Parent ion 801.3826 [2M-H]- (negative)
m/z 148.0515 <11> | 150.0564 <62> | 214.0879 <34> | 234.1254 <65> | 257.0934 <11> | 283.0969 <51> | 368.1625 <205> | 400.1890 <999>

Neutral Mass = 401.1951
Formula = C21H27N3O5
Fragments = 400.1890 C21H26N3O5-, 368.1625 C20H22N3O4-, 234.1254 C12H16N3O2-
Smiles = COC1(c2nc(C3CCOCC3)no2)CCN(C(=O)c2cc(C)ccc2O)CC1
Name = 2-{4-methoxy-4-[3-(oxan-4-yl)-1,2,4-oxadiazol-5-yl]piperidine-1-carbonyl}-4-methylphenol
Instrument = Bruker timsTOF Pro 2
Collision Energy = stepped 20/40/60 eV
Ccs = 281.1
